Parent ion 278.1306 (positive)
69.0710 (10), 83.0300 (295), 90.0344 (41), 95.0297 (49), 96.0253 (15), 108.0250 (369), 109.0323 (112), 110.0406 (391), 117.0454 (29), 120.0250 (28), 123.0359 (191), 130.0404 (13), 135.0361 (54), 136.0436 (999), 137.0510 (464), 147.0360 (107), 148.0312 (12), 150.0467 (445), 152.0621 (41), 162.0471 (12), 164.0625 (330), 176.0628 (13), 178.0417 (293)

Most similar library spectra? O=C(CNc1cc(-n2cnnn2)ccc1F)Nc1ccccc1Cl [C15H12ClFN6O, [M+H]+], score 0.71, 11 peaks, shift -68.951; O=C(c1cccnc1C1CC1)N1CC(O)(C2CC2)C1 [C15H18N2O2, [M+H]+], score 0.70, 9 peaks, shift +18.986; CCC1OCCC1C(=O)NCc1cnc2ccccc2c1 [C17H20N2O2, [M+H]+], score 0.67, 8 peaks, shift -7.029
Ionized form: [M+H]+
Formula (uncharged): C14H16FN3O2
Any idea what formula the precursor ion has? C14H17FN3O2+
Deduced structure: C1(C(=O)Nc2nc3ccc(F)cc3[nH]2)(C(C)C)COC1
Which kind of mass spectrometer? Bruker timsTOF Pro 2
Collision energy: 60 eV
Collision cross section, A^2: 168.1
